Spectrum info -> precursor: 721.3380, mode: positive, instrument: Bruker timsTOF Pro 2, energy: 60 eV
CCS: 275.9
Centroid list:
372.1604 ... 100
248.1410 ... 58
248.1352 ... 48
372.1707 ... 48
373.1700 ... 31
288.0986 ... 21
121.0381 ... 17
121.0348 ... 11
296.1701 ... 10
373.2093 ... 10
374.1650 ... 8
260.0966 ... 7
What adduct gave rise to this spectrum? [2M+Na]+
Determine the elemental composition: C16H23N5O4
Fragment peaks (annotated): 121.0381 C4H6N2NaO+
Putative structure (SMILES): Cc1cc(NC(=O)NC(c2nc(C(C)C)no2)C2CCOCC2)no1
